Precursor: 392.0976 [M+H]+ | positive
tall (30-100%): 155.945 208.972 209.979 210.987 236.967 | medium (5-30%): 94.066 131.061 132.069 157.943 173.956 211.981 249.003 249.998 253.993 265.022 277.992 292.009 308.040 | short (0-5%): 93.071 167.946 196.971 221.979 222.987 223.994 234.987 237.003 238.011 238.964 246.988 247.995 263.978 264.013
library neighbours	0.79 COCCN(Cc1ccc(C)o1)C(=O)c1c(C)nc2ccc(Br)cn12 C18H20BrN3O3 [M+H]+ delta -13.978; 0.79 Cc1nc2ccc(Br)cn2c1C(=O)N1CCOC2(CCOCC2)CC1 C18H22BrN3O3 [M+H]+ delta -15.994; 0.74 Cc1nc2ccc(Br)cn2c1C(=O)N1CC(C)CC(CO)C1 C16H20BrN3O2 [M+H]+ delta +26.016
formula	C18H22BrN3O2
fragments	210.987 C8H8BrN2+, 209.979 C8H7BrN2+, 208.972 C8H6BrN2+
rdbe	9
smiles	CC1(C)C(NC(=O)c2c(C)nc3ccc(Br)cn23)C2CCCOC21
instrument	Bruker timsTOF Pro 2
collision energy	60 eV
ccs	185.8
